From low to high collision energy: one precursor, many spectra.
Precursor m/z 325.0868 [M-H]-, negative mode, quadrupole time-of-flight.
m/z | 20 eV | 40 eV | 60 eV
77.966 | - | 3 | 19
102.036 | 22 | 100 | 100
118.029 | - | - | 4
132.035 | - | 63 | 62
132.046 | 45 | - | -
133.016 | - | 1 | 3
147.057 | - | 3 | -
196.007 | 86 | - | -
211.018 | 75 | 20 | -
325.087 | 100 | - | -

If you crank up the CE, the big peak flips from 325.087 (C14H17N2O5S-) to 102.036 (C7H4N-).
1. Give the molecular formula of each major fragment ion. 211.018 C8H7N2O3S-; 196.007 C8H6NO3S-; 132.046 C8H6NO-; 102.036 C7H4N-; 77.966 NO2S-
2. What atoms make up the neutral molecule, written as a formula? C14H18N2O5S
3. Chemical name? (2S)-2-(4-cyano-2-methoxybenzenesulfonamido)-4-methylpentanoic acid
4. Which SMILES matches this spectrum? COc1cc(C#N)ccc1S(=O)(=O)NC(CC(C)C)C(=O)O
